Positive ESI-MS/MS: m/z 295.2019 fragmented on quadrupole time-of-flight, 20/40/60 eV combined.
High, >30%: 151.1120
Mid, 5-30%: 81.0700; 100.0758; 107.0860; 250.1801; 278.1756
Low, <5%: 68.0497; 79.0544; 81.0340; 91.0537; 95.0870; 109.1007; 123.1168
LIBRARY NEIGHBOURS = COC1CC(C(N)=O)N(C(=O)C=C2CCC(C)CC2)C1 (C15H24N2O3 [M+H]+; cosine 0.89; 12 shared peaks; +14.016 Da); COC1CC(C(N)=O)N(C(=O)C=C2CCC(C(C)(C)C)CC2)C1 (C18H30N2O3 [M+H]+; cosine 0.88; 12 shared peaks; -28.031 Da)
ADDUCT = [M+H]+
CANDIDATE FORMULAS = C16H26N2O3 (+1.0 ppm), C9H26N8OS (-1.4 ppm), C9H23FN8O2 (+6.2 ppm), C16H29ClF2 (+6.9 ppm); 13 CHNOPSFCl formulas within 10 ppm
FORMULA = C16H26N2O3
FRAGMENTS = 278.1756 C16H24NO3+; 250.1801 C15H24NO2+; 151.1120 C10H15O+; 123.1168 C9H15+; 107.0860 C8H11+; 100.0758 C5H10NO+; 91.0537 C7H7+; 81.0700 C6H9+
GROUPS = amide; methoxy; pyrrolidine
SMILES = COC1CC(C(N)=O)N(C(=O)C=C2CCC(C)(C)CC2)C1
